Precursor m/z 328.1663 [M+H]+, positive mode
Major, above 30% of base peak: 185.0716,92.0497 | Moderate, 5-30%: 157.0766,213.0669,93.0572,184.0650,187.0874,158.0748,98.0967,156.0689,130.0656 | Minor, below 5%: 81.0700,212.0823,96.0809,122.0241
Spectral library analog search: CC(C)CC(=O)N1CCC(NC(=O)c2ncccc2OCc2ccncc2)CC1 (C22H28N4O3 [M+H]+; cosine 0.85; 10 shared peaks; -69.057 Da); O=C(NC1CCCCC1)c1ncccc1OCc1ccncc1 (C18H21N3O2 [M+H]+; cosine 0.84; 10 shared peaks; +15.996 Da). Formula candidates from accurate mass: C18H21N3O3 (+2.2 ppm), C16H26NO4P (-2.8 ppm), C13H27F2N3S2 (-7.4 ppm); 36 CHNOPSFCl formulas within 10 ppm. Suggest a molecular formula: C18H21N3O3. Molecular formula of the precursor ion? C18H22N3O3+. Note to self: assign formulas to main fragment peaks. 185.0716 C11H9N2O+, 157.0766 C10H9N2+, 92.0497 C6H6N+. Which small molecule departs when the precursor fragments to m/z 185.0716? C7H13NO2. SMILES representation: O=C(NC1CCCCC1O)c1ncccc1OCc1ccncc1. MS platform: Bruker timsTOF Pro 2. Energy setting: 40 eV. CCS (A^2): 177.8.
